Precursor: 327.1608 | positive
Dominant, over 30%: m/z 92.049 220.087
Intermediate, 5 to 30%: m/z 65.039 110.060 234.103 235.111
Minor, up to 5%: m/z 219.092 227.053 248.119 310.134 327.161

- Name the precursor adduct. [M+H]+
- Which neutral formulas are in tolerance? C10H23FN6O3S (-0.4 ppm), C8H17F3N10O (-1.1 ppm), C21H18N4 (+1.2 ppm), C12H24ClFN4O3 (+4.4 ppm); 21 CHNOPSFCl formulas within 5 ppm
- What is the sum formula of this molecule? C21H18N4
- State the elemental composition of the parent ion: C21H19N4+
- Resolved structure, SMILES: Cc1ccc2nc(NCc3cccnc3)nc(-c3ccccc3)c2c1
- Instrument: Orbitrap ID-X
- Collision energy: NCE 60%
